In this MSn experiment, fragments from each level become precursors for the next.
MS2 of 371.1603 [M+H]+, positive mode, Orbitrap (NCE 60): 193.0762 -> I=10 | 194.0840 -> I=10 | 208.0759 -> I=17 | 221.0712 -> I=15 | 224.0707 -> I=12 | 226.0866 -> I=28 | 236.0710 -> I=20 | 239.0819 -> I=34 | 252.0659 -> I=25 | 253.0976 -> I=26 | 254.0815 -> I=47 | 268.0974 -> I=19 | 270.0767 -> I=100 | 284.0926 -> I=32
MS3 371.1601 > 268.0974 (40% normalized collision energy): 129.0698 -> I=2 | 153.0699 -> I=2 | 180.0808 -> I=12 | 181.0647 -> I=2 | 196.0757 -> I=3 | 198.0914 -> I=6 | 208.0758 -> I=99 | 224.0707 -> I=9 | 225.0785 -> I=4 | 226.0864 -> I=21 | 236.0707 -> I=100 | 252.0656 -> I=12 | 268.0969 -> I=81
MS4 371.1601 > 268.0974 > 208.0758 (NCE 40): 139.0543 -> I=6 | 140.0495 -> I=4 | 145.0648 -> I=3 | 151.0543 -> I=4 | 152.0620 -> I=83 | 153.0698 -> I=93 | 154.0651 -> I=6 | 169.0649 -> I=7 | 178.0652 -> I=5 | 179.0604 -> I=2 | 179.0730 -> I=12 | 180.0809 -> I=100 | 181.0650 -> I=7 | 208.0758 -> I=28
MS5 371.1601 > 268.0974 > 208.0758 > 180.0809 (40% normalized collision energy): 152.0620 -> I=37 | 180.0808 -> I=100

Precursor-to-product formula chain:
C20H23N2O5+ -(C4H9NO2)-> C16H14NO3+ -(C2H4O2)-> C14H10NO+ -(CO)-> C13H10N+
FORMULA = C20H22N2O5
SMILES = COC(=O)c1c(C)nc(C)c(C(=O)OCC(C)C)c1-c1ccccc1N=O
NAME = Dehydronitrosonisoldipine
